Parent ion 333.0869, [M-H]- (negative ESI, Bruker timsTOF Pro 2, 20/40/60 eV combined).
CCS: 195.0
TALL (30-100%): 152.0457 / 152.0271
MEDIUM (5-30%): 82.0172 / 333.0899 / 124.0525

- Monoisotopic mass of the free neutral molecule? 334.0945
- What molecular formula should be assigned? C14H15ClN6O2
- Which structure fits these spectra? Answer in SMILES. CC(NC(=O)Cn1cnnn1)C(=O)N1CCc2ccc(Cl)cc21
